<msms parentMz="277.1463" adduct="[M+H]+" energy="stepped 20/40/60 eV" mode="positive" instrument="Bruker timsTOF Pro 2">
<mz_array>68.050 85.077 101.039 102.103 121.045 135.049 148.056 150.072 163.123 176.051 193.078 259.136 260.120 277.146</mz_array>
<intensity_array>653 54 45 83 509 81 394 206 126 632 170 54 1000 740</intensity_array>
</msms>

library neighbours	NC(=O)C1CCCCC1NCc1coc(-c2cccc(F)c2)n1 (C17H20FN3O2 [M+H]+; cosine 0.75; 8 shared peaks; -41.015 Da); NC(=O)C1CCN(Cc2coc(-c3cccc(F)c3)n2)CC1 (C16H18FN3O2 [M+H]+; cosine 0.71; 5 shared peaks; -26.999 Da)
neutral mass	276.1386
candidate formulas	C14H17FN4O (+1.4 ppm), C13H22ClFN2O (-5.2 ppm), C7H14F2N10 (+7.0 ppm); 16 CHNOPSFCl formulas within 10 ppm
formula	C14H17FN4O
smiles	C1(N)CN(C(=O)c2cc3c(C)ccc(F)c3[nH]2)CC1N
